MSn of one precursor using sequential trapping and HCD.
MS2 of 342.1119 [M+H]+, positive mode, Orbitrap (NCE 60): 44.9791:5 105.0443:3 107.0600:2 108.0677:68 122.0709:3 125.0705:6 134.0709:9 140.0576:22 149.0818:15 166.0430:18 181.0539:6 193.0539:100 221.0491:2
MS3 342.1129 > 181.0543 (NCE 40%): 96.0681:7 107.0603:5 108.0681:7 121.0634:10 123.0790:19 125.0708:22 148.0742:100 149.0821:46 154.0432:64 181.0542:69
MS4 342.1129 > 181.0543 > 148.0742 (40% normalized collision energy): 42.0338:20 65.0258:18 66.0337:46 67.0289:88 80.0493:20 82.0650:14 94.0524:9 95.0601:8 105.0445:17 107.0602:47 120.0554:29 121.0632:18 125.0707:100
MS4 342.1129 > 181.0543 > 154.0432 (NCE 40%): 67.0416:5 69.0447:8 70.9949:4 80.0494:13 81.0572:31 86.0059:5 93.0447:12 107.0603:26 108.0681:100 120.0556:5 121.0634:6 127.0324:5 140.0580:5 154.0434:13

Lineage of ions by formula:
C15H16N7OS+ -(C8H7N3O)-> C7H9N4S+ -(HS)-> C7H8N4+
C15H16N7OS+ -(C8H7N3O)-> C7H9N4S+ -(CHN)-> C6H8N3S+
Which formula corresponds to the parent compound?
C15H15N7OS
Identify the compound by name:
2-[(5,7-dimethyl[1,2,4]triazolo[1,5-a]pyrimidin-2-yl)sulfanyl]-N'-(3-pyridinylmethylene)acetohydrazide
Structural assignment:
Cc1cc(C)n2nc(SCC(=O)NN=Cc3cccnc3)nc2n1
